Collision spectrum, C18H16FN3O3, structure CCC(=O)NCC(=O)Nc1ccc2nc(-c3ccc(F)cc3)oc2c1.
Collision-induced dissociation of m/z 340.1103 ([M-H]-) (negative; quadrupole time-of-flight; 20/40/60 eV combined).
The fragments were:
BEGIN PEAKS
112.0398: 8% C5H6NO2-
226.0549: 17% C13H7FN2O-
227.0625: 100% C13H8FN2O-
284.0838: 58% C15H11FN3O2-
340.1097: 44% C18H15FN3O3-
END PEAKS
Collision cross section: 197.2
